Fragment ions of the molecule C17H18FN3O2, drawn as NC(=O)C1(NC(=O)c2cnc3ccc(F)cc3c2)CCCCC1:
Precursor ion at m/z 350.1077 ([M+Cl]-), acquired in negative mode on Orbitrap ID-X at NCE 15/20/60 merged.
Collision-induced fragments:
# Strong (over 30%)
314.1310
# Medium (5 to 30%)
41.9983,146.0415,350.1079
# Weak (up to 5%)
167.0829
